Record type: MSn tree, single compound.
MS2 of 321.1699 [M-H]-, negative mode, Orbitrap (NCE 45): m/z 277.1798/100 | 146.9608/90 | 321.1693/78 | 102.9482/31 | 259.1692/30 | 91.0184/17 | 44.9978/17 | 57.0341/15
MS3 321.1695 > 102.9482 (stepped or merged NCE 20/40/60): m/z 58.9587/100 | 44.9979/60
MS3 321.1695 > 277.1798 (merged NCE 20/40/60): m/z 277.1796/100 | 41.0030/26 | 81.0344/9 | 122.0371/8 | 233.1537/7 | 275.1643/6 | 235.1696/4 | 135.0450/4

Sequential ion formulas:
C18H25O5- -(CO2)-> C17H25O3-
formula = C18H26O5
smiles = CC1CCCC(O)CCCCCc2cc(O)cc(O)c2C(=O)O1
name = Zeranol
